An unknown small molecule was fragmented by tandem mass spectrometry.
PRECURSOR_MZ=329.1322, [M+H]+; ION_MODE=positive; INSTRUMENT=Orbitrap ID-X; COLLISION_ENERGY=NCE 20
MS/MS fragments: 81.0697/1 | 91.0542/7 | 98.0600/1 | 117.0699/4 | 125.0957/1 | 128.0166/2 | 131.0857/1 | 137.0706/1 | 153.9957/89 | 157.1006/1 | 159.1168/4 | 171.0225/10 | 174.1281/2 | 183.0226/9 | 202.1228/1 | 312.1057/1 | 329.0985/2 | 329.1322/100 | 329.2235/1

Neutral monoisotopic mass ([M+H]+): 329.1322 - 1.0073 = 328.1249 Da
5 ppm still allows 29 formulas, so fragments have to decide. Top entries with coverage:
C16H14F2N6 +0.4 ppm, 28%
C18H20N2O2S +1.1 ppm, 98%
C15H21FN2O3S -2.3 ppm, 97%
C13H15F3N6O -3.1 ppm, 31%
Result: C18H20N2O2S (+1.1 ppm, RDBE 10). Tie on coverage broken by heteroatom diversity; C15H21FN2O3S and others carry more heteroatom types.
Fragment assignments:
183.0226 C7H7N2O2S+, loss of C11H14
171.0225 C6H7N2O2S+, loss of C12H14
159.1168 C12H15+, loss of C6H6N2O2S
153.9957 C6H4NO2S+, loss of C12H17N
91.0542 C7H7+, loss of C11H14N2O2S; benzyl/tropylium
Product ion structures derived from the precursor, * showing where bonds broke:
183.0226 *CN(*)C(=O)c1cc(C(N)=O)cs1
171.0225 *N(*)C(=O)c1cc(C(N)=O)cs1
159.1168 *CCCC(*)CCc1ccccc1
153.9957 *C(=O)c1cc(C(N)=O)cs1
The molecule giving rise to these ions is NC(=O)c1csc(C(=O)N2CCCC2CCc2ccccc2)c1 (C18H20N2O2S).
